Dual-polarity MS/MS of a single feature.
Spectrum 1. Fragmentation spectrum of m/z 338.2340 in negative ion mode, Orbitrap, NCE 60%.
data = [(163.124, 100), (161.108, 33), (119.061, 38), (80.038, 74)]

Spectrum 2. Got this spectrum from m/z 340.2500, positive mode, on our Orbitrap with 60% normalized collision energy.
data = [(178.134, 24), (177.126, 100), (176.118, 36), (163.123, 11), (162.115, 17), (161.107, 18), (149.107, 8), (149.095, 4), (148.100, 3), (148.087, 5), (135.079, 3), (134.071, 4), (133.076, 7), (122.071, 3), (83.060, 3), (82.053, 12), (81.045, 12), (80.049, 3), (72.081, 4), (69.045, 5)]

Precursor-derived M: 339.2413 from 338.2340 as [M-H]-, 339.2427 from 340.2500 as [M+H]+.
Elemental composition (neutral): C20H29N5
Q: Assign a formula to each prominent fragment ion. from the [M-H]- precursor, 163.124 C10H15N2-; 161.108 C10H13N2-; 119.061 C7H7N2-; 80.038 C4H4N2-
Structure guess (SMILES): c1cc(CNC(c2ncc[nH]2)C2CCCCC2)cc(N2CCCC2)n1
